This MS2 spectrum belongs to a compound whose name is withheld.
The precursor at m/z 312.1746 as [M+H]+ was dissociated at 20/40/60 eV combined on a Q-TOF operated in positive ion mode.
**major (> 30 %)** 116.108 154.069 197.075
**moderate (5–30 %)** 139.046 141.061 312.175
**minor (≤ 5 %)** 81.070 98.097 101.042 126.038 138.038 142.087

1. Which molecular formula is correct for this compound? C15H25N3O2S
2. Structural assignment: CCc1nc(CCNC(=O)N2CCC(C)C2CO)sc1C
3. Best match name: N-[2-(4-ethyl-5-methyl-1,3-thiazol-2-yl)ethyl]-2-(hydroxymethyl)-3-methylpyrrolidine-1-carboxamide
